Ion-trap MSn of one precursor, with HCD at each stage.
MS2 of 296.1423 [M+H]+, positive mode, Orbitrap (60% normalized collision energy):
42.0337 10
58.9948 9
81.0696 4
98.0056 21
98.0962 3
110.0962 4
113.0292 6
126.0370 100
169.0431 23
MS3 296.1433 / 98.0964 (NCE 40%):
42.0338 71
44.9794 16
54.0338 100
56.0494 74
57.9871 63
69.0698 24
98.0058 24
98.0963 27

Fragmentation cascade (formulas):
C14H22N3O2S+, minus C8H10N2O2S gives C6H12N+
What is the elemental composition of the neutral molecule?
C14H21N3O2S
Annotation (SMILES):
CC(CNC(=O)N1CCC2(CCO2)CC1)c1nccs1
